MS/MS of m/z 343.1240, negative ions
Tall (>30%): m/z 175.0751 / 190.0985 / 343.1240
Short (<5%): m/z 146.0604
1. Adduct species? [M-H]-
2. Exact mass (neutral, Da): 344.1307
3. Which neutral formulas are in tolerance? C17H20N4O2S (+1.7 ppm), C16H22ClF5 (-5.1 ppm), C10H23ClFN6O2P (+5.8 ppm); 72 CHNOPSFCl formulas within 10 ppm
4. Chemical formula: C17H20N4O2S
5. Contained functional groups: amide; pyridine; thiophene; pyrazole
6. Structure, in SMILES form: Cc1ccsc1CNC(=O)Cc1c(C)nc2c(c1C)c(=O)[nH]n2C
7. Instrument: Bruker timsTOF Pro 2
8. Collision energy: 20/40/60 eV combined
9. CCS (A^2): 183.3
